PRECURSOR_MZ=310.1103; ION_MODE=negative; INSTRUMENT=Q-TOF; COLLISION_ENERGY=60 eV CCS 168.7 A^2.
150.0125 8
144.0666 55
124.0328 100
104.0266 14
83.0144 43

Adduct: [M-H]-
Formula: C15H18FNO5
Precursor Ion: C15H17FNO5-
Rdbe: 7
Smiles: COc1ccc(F)cc1CC(=O)N1CCOCC1CC(=O)O
